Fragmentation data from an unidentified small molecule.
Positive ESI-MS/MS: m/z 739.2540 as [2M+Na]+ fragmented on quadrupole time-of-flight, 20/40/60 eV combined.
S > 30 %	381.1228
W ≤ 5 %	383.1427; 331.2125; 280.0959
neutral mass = 358.1317
formula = C22H18N2O3
rdbe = 15
groups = lactone; amide; benzene ring; pyridine
smiles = O=C(NCc1ccccn1)c1ccc2c(c1)CC(c1ccccc1)OC2=O
